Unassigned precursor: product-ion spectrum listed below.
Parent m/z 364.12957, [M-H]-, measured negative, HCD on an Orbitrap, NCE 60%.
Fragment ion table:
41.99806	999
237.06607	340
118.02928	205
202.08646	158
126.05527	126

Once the [M-H]- adduct is accounted for, M = 364.12957 + 1.0073 = 365.1368 Da.
40 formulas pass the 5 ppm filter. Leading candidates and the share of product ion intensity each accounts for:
C10H17F2N9O4 -0.8 ppm, 100%
C14H20N7O3P +0.9 ppm, 100%
C20H19N3O4 -1.9 ppm, 100%
Equal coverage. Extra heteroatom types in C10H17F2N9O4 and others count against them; C20H19N3O4 stands (-1.9 ppm, RDBE 13).
Assign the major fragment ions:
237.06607 C14H9N2O2-, loss of C6H9NO2
126.05527 C6H8NO2-, loss of C14H10N2O2
41.99806 CNO-, loss of C19H18N2O3; cyanate
All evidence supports C20H19N3O4 with the connectivity O=C(NC(CO)C1CC1)c1ccc2c(=O)n(-c3ccccc3)c(=O)[nH]c2c1.
